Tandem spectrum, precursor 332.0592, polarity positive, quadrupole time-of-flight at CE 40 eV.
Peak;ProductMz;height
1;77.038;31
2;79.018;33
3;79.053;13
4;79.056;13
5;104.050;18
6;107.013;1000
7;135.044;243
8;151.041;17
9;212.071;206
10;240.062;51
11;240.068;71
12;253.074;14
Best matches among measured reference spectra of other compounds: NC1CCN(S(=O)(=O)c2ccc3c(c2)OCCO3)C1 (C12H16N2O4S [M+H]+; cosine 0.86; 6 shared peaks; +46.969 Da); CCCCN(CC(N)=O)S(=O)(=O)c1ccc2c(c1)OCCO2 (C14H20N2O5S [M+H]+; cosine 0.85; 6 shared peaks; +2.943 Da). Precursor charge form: [M+H-H2O]+. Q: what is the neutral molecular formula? C16H15NO6S. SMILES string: CN(c1ccccc1C(=O)O)S(=O)(=O)c1cccc2c1OCCO2.
